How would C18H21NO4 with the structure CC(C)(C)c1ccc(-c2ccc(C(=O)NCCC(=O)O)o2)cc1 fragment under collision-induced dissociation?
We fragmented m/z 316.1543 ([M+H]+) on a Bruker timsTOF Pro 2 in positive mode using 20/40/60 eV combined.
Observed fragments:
{"mass": [128.062, 141.070, 155.086, 156.094, 171.118, 227.107, 245.118, 256.133, 298.144, 316.155],
 "rel_int": [3, 16, 3, 33, 55, 100, 4, 2, 14, 10],
 "assignment": ["C10H8+", "", "C12H11+", "C12H12+", "C13H15+", "C15H15O2+", "", "C16H18NO2+", "C18H20NO3+", "C18H22NO4+"]}
